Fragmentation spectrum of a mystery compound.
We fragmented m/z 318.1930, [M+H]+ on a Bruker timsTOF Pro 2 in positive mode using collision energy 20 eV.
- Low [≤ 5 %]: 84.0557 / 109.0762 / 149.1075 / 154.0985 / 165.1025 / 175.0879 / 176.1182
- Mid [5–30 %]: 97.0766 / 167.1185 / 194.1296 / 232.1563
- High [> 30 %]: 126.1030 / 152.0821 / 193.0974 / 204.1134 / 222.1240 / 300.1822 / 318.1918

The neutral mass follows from [M+H]+ as 318.1930 - 1.0073 = 317.1857 Da.
15 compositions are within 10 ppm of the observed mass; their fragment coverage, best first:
C16H23N5O2 +1.7 ppm, 100%
C11H24ClN9 +4.4 ppm, 88%
C14H22F3N5 +9.4 ppm, 73%
C13H24FN5O3 -1.9 ppm, 54%
C14H28N3O3P -3.5 ppm, 54%
The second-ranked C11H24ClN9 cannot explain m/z 300.1822, whereas C16H23N5O2 assigns it as C16H22N5O+.
C16H23N5O2 (+1.7 ppm, RDBE 8) gives the best fit to the product ions.
Here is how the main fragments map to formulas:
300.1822 C16H22N5O+, loss of water (H2O)
222.1240 C11H16N3O2+, loss of C5H8N2
204.1134 C11H14N3O+, loss of C5H10N2O
193.0974 C10H13N2O2+, loss of C6H11N3
126.1030 C6H12N3+, loss of C10H12N2O2
Fragment-to-structure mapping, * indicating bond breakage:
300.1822 *CCC(C(=O)Nc1cc(C(C)C)n[nH]1)C(*)c1cnn(C)c1C
222.1240 *C1OCCC1C(=O)Nc1cc(C(C)C)n[nH]1
193.0974 *C(=O)C1CCOC1c1cnn(C)c1C
126.1030 *Nc1cc(C(C)C)n[nH]1
Verdict: (2S,3S)-2-(1,5-dimethyl-1H-pyrazol-4-yl)-N-[3-(propan-2-yl)-1H-pyrazol-5-yl]oxolane-3-carboxamide, formula C16H23N5O2, SMILES Cc1c(C2OCCC2C(=O)Nc2cc(C(C)C)n[nH]2)cnn1C.
